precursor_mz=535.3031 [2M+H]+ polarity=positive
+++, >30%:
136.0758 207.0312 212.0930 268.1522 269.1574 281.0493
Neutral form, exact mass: 267.1471. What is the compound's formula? C14H21NO4. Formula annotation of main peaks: 268.1522 C14H22NO4+; 212.0930 C10H14NO4+; 136.0758 C8H10NO+. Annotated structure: CC(C)(C)N(CC(=O)OCC)C(=O)c1coc(C)c1. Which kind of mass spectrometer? Bruker timsTOF Pro 2. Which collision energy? stepped 20/60 eV. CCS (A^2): 221.1.
